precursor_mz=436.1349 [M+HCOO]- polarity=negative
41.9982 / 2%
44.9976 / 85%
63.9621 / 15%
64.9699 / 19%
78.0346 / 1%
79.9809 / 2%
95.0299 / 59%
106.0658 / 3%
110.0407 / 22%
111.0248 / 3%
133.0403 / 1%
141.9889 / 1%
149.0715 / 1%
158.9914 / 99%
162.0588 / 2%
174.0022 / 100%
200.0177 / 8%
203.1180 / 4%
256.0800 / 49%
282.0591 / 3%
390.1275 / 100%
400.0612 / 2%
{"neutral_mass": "391.1366", "formula": "C19H22FN3O3S", "fragments": "390.1275 C19H21FN3O3S-, 95.0299 C6H4F-, 64.9699 HO2S-", "neutral_losses": "CH2O2 (formic acid from the adduct) to 390.1275", "smiles": "O=C(CC1CCCCN1S(=O)(=O)c1ccc(F)cc1)NCc1cccnc1", "instrument": "Orbitrap ID-X, MSn scans merged into one pseudo-MS2", "collision_energy": "stepped or merged NCE 15/20/40/60"}
